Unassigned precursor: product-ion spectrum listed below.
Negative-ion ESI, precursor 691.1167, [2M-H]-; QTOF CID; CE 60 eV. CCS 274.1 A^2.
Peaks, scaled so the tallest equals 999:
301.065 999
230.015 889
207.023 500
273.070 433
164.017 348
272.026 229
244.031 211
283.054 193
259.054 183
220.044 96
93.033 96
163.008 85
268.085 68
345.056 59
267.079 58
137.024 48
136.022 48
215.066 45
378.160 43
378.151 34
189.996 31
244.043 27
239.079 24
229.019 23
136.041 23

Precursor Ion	C32H27N4O10S2-
Fragments	301.065 C15H13N2O3S-, 273.070 C14H13N2O2S-, 164.017 C8H6NOS-
Formula	C16H14N2O5S
Smiles	Cc1oc(CNC(=O)c2ccc3c(c2)NC(=O)CS3)cc1C(=O)O
